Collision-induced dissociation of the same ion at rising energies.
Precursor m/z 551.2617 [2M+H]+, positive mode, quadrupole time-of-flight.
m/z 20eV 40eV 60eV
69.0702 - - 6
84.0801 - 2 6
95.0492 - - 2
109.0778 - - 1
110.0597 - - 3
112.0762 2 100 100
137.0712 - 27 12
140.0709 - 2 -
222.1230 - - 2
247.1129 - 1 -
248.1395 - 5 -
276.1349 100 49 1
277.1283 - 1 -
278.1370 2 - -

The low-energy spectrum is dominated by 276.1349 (C14H18N3O3+), the high-energy spectrum by 112.0762 (C6H10NO+).
fragments	276.1349 C14H18N3O3+; 137.0712 C7H9N2O+; 112.0762 C6H10NO+
formula	C14H17N3O3
smiles	Cc1cc(-c2noc(C3(C)CCC(=O)NC3)n2)c(C)o1
